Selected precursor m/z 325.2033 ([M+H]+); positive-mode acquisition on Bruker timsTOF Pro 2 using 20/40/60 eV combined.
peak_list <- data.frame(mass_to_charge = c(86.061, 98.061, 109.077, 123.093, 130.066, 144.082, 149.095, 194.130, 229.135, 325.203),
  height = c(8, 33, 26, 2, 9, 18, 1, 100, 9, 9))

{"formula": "C19H24N4O", "groups": "tertiary amine, benzene ring, indole, morpholine, pyrazole", "smiles": "c1cnn(C)c1CCN1CCOCC1Cc1c[nH]c2ccccc12"}
